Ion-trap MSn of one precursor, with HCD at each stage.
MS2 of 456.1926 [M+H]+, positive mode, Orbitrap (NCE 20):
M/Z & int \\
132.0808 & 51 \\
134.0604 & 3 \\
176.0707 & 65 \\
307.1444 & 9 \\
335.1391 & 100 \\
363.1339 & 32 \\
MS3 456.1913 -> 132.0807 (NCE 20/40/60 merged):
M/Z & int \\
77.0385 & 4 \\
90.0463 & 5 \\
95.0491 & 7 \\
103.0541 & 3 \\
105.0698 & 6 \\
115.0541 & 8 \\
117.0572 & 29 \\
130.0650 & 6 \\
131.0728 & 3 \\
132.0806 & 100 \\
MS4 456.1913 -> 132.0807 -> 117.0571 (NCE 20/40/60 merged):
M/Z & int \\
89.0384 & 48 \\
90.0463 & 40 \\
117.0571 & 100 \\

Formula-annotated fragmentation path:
C27H26N3O4+ -(C18H16N2O4)-> C9H10N+ -(CH3)-> C8H7N+
- Neutral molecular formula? C27H25N3O4
- Resolved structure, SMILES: CC(=O)N1CC(C(=O)N2c3ccccc3CCC2C(=O)Nc2ccccc2)Oc2ccccc21
